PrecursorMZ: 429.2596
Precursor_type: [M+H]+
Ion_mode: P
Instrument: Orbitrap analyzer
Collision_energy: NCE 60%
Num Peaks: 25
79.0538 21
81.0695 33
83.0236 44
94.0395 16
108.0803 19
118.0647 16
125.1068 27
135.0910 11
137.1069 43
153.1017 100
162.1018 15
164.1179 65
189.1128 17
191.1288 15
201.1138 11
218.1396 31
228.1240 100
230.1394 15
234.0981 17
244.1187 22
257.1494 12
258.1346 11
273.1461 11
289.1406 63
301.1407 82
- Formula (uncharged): C22H32N6O3
- Groups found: ketone; imidazole; pyrazole; pyrimidine
- Identify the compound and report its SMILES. CCc1cc(CC)n(-c2nc3c(c(=O)n(CC(=O)C(C)(C)C)c(=O)n3C)n2C(C)C)n1
